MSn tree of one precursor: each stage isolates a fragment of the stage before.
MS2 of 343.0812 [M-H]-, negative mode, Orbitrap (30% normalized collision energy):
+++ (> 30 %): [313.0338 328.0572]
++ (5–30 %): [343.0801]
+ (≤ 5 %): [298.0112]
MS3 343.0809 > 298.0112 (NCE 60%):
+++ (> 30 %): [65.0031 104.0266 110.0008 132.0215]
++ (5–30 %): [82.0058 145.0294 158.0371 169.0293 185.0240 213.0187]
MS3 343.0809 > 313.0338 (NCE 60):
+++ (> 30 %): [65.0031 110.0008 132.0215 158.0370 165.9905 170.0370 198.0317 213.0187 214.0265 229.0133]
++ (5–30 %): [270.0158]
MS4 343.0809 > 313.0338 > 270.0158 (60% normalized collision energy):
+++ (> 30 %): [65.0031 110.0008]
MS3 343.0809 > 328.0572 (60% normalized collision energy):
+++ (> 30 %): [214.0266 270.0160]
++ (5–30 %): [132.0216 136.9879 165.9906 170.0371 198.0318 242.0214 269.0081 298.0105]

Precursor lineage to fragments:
C18H15O7- -(C3H9)-> C15H6O7-
C18H15O7- -(C2H6)-> C16H9O7- -(C2H3O)-> C14H6O6-
C18H15O7- -(CH3)-> C17H12O7-
{"formula": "C18H16O7", "class": "Flavonoids / O-methylated flavonoids", "name": "Eupatorin", "smiles": "c1c(OC)c(OC)c(O)c2c(=O)cc(-c3ccc(OC)c(O)c3)oc12"}
